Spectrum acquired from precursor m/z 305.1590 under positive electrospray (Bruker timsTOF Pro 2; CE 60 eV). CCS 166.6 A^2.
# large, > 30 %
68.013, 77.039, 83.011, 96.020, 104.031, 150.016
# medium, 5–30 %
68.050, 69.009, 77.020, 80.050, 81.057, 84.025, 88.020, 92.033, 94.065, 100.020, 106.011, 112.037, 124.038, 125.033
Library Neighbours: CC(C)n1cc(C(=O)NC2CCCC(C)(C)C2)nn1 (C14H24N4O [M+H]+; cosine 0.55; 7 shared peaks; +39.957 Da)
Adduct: [M+H]+
Candidate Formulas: C13H19F3N4O (+2.1 ppm), C11H24F3N2O2P (-3.4 ppm), C11H24N6S2 (+4.4 ppm), C12H23F3O5 (+6.5 ppm), C10H20N6O5 (+7.3 ppm); 23 CHNOPSFCl formulas within 10 ppm
Formula: C13H19F3N4O
Fragments: 150.016 C5H3F3NO+; 104.031 C4H4F2N+; 96.020 C3H2N3O+; 83.011 C2H2F3+; 80.050 C5H6N+
Smiles: CC(C)(C)n1cc(C(=O)N(CC(F)(F)F)C2CCC2)nn1
